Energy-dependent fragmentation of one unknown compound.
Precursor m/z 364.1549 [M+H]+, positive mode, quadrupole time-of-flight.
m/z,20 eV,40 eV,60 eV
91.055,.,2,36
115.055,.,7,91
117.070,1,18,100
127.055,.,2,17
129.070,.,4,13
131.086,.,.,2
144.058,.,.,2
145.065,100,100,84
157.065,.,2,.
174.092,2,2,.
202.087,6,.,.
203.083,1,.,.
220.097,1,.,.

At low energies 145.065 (C10H9O+) dominates the spectrum; 117.070 (C9H9+) does so at high energies.
Fragments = 145.065 C10H9O+; 129.070 C10H9+; 127.055 C10H7+; 117.070 C9H9+; 115.055 C9H7+; 91.055 C7H7+
Formula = C22H21NO4
Smiles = CC(NC(=O)CC1(C(=O)O)Cc2ccccc2C1)c1cc2ccccc2o1
Name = 2-({[1-(1-benzofuran-2-yl)ethyl]carbamoyl}methyl)-2,3-dihydro-1H-indene-2-carboxylic acid
